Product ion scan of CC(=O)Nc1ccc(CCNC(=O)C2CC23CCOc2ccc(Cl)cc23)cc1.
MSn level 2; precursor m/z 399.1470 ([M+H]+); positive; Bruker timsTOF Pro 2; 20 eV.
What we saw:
mass=120.0817;height=6 [C8H10N+] mass=162.0922;height=42 [C10H12NO+] mass=179.1187;height=24 [C10H15N2O+] mass=185.0603;height=4 [C12H9O2+] mass=193.0423;height=6 [C11H10ClO+] mass=205.0983;height=3 mass=221.0373;height=40 [C12H10ClO2+] mass=357.1377;height=20 [C20H22ClN2O2+] mass=381.1373;height=12 [C22H22ClN2O2+] mass=399.1481;height=100 [C22H24ClN2O3+]
